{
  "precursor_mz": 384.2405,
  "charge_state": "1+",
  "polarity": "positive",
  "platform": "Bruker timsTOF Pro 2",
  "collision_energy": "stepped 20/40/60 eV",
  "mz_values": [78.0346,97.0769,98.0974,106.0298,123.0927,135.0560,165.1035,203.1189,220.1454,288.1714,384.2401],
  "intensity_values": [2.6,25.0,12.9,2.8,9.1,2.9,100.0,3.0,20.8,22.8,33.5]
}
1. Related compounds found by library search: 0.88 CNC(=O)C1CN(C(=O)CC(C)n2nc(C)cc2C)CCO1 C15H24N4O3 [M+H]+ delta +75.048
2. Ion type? [M+H]+
3. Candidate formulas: C17H37NO6S (-2.4 ppm), C21H29N5O2 (+2.9 ppm), C15H31F2N5O4 (-3.1 ppm), C19H39Cl2NO2 (-6.7 ppm), C14H34N5O5P (+9.0 ppm); 35 CHNOPSFCl formulas within 10 ppm
4. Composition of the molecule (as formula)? C21H29N5O2
5. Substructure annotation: amide; pyridine; piperidine; pyrazole
6. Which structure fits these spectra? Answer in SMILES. C1CC(CNC(=O)c2ccccn2)CCN1C(=O)CC(C)n1nc(C)cc1C
